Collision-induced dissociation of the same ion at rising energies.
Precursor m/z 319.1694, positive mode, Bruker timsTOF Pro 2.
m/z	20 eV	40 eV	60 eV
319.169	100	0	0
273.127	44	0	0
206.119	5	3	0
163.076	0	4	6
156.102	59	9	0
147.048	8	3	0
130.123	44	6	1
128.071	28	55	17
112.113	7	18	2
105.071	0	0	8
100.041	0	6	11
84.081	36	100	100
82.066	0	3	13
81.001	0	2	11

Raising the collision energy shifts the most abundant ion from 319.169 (C14H27N2O4S+) to 84.081 (C5H10N+).
Adduct: [M+H]+
Fragments: 273.127 C12H21N2O3S+; 156.102 C8H14NO2+; 130.123 C7H16NO+; 128.071 C6H10NO2+; 112.113 C7H14N+; 84.081 C5H10N+; 82.066 C5H8N+; 81.001 CH5O2S+
Formula: C14H26N2O4S
Smiles: CCOC1CCN(C(=O)NCC2(CS(C)(=O)=O)CC2)CC1
Name: 4-ethoxy-N-{[1-(methanesulfonylmethyl)cyclopropyl]methyl}piperidine-1-carboxamide
